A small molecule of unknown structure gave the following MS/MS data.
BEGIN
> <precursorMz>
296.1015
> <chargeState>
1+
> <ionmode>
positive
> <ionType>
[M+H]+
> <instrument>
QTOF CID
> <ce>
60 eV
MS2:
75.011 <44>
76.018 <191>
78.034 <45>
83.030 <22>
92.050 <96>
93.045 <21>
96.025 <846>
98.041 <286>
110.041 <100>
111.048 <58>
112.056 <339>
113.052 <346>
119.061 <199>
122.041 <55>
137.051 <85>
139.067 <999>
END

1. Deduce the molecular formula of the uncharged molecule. C14H12F3N3O
2. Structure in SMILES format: CN(CC(=O)Nc1cc(F)cc(F)c1)c1ncccc1F
